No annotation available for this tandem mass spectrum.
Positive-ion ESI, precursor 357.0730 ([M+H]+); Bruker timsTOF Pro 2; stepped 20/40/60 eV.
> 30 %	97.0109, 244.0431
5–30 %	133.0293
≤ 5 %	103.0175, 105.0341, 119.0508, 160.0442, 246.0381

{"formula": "C18H16N2O2S2", "smiles": "O=C(NCc1cccs1)c1cccc(C(=O)NCc2cccs2)c1"}
